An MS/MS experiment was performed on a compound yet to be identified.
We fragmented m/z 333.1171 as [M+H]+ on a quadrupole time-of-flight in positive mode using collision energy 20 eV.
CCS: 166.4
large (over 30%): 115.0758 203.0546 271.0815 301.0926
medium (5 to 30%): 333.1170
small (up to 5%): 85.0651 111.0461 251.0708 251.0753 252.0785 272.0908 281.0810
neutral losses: CH4O (methanol) to 301.0926
formula: C13H15F3N4O3
smiles: COC1(c2nc(-c3cn(C)nc3C(F)(F)F)no2)CCOCC1
